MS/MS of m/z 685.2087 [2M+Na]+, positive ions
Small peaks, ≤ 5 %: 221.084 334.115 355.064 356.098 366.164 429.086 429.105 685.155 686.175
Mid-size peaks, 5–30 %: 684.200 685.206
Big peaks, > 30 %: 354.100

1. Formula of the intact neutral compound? C15H17N5O2S
2. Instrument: Bruker timsTOF Pro 2
3. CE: 20 eV
4. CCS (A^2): 237.7
